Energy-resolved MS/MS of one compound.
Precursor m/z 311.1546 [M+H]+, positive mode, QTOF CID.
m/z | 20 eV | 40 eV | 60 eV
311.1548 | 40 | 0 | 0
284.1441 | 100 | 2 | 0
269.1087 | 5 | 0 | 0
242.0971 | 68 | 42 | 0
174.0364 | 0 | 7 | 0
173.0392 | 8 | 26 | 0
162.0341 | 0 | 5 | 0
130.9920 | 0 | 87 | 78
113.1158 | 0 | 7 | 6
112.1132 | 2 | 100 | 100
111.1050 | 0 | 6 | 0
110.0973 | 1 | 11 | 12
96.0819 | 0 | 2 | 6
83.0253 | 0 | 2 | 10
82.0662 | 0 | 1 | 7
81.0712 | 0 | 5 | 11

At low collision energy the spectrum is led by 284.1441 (C13H22N3O2S+); at high energy, 112.1132 (C7H14N+) takes over.
fragments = 284.1441 C13H22N3O2S+; 242.0971 C10H16N3O2S+; 130.9920 C3H3N2O2S+; 112.1132 C7H14N+; 110.0973 C7H12N+; 81.0712 C6H9+
formula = C14H22N4O2S
smiles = CC(C)n1cc(S(=O)(=O)N(C)C2(C#N)CCCCC2)cn1
